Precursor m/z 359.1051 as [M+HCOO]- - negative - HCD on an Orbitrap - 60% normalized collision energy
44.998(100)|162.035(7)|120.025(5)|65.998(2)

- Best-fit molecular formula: C17H15FN2O3
- Molecular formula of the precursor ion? C18H16FN2O5-
- Structure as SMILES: Cc1cc(C(=O)NCc2cc(-c3ccc(F)cc3)on2)c(C)o1
